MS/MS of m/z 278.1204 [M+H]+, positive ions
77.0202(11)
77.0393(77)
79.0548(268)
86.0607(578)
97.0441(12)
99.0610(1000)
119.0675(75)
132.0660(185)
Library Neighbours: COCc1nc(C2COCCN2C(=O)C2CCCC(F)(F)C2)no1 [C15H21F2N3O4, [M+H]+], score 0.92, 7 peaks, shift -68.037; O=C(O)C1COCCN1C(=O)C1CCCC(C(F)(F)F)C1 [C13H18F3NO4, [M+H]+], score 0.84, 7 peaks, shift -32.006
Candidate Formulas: C12H17F2NO4 (+2.0 ppm), C10H19F4NOS (+2.8 ppm), C8H16FN7OS (+3.7 ppm), C13H18F3NS (+6.9 ppm); 19 CHNOPSFCl formulas within 10 ppm
Formula: C12H17F2NO4
Rdbe: 4
Smiles: O=C(O)C1COCCN1C(=O)C1CCC(F)(F)CC1
Instrument: Bruker timsTOF Pro 2
Collision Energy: 40 eV
Ccs: 160.0
